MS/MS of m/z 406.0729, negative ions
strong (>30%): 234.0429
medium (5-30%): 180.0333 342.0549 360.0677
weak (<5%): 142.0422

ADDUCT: [M+HCOO]-
FORMULA: C18H17Cl2N3O
PRECURSOR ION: C19H18Cl2N3O3-
FRAGMENTS: 360.0677 C18H16Cl2N3O-; 342.0549 C18H14Cl2N3-; 234.0429 C11H9ClN3O-; 180.0333 C8H7ClN3-
SMILES: Cc1c(Cl)cnc(N2CCC(O)(Cc3cccc(Cl)c3)C2)c1C#N
INSTRUMENT: Bruker timsTOF Pro 2
COLLISION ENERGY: 40 eV
CCS: 279.5
